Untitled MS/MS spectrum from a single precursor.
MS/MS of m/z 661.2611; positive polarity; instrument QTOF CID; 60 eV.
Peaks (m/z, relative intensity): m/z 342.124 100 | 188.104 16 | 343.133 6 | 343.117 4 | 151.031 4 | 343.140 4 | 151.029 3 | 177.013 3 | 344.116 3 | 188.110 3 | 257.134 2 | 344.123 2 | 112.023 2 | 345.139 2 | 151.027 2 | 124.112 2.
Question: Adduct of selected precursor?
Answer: [2M+Na]+
Question: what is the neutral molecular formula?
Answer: C16H21N3O2S
Question: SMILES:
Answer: Cc1cc(C)cc(OCCNC(=O)NC(C)c2nccs2)c1
